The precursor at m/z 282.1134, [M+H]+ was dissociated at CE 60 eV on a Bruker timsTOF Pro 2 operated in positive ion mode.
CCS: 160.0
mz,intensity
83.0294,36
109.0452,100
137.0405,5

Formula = C14H16FNO4
Smiles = O=C(c1cccc(F)c1C)N1CCC(OC)(C(=O)O)C1
